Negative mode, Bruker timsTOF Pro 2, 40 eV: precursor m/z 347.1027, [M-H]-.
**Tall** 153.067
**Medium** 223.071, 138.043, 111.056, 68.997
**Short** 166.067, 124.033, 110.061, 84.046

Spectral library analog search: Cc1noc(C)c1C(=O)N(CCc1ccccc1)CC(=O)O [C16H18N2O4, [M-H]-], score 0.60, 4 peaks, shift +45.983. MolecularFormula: C15H16F4N2O3. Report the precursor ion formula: C15H15F4N2O3-. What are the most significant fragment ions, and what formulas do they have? 153.067 C7H9N2O2-; 138.043 C6H6N2O2-; 68.997 CF3-. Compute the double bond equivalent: 7. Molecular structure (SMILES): CC(C)(NC(=O)C(F)(F)F)C(=O)N1CCOc2cccc(F)c2C1. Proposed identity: 2,2,2-trifluoro-N-[1-(6-fluoro-2,3,4,5-tetrahydro-1,4-benzoxazepin-4-yl)-2-methyl-1-oxopropan-2-yl]acetamide.
